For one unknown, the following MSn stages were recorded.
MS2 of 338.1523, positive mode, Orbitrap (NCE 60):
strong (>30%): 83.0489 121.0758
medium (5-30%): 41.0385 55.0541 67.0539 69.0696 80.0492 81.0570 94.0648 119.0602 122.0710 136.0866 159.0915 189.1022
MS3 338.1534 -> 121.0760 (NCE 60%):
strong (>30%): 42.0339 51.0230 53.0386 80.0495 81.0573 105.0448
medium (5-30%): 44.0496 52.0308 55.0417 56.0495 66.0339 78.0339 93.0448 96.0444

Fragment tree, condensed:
C16H24N3O3S+ -(C9H15NO3S)-> C7H9N2+
ADDUCT	[M+H]+
FORMULA	C16H23N3O3S
SMILES	CC1CC(NS(=O)(=O)c2cccc(N3CC4COCC4C3)n2)C1
